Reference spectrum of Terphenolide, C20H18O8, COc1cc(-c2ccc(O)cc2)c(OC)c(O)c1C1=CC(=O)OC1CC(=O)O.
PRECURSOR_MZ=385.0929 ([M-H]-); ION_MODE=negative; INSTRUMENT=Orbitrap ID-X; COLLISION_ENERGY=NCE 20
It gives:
341.1008,1.00 (C19H17O6-)
267.1014,0.32 (C17H15O3-)
326.0777,0.19 (C18H14O6-)
311.0547,0.14 (C17H11O6-)
297.1116,0.06 (C18H17O4-)
282.0883,0.05 (C17H14O4-)
252.0784,0.04 (C16H12O3-)
237.0912,0.02 (C16H13O2-)
